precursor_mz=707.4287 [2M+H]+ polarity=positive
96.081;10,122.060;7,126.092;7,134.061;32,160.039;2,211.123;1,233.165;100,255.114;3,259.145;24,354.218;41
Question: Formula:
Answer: C21H27N3O2
Question: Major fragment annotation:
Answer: 354.218 C21H28N3O2+, 259.145 C15H19N2O2+, 233.165 C14H21N2O+, 134.061 C8H8NO+, 96.081 C6H10N+
Question: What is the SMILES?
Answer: Cc1cc(C)c(C(=O)Nc2ccc(C(=O)N3CCCC(C)C3)cc2C)[nH]1
Question: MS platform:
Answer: Bruker timsTOF Pro 2
Question: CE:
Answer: 60 eV
Question: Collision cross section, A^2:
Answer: 274.3
